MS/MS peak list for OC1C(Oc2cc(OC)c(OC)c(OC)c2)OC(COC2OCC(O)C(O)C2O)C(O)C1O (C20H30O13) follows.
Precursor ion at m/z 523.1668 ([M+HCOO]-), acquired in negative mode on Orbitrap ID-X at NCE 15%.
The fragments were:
Dominant (>30%) at m/z 293.0862 [C11H17O9-].
Intermediate (5-30%) at m/z 477.1590 [C20H29O13-].
Minor (<5%) at m/z 233.0657 [C9H13O7-] 89.0243 [C3H5O3-] 125.0242 [C6H5O3-] 149.0454 [C5H9O5-] 191.0557 [C7H11O6-].
